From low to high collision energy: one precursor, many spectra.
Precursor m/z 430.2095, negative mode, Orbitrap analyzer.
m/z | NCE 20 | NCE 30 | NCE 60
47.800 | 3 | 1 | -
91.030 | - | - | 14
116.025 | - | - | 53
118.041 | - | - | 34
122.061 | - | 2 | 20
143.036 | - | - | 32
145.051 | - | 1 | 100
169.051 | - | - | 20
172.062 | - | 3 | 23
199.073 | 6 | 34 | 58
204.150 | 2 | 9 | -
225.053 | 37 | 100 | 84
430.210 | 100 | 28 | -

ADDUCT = [M-H]-
FRAGMENTS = 225.053 C10H5N6O-; 199.073 C9H7N6-; 169.051 C9H5N4-; 122.061 C7H8NO-; 118.041 C6H4N3-; 116.025 C6H2N3-
FORMULA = C22H25N9O
SMILES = CN1CCN(Cc2ccc(NC(=O)c3[nH]ncc3Nc3ncnc4[nH]ccc34)cc2)CC1
